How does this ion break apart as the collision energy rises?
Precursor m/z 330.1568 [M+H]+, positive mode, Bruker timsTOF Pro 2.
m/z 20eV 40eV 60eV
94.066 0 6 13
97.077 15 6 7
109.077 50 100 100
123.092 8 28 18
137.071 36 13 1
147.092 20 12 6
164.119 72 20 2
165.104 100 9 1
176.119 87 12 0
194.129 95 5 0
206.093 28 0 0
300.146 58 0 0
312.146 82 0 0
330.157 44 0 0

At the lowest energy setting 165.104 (C9H13N2O+) is the base peak; at the highest, 109.077 (C6H9N2+) is.
1. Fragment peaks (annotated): 312.146 C16H18N5O2+; 300.146 C15H18N5O2+; 206.093 C10H12N3O2+; 194.129 C10H16N3O+; 176.119 C10H14N3+; 165.104 C9H13N2O+; 164.119 C9H14N3+; 147.092 C9H11N2+
2. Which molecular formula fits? C16H19N5O3
3. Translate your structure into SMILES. Cc1nn(C)cc1C1OCCC1NCc1nc(-c2ccco2)no1
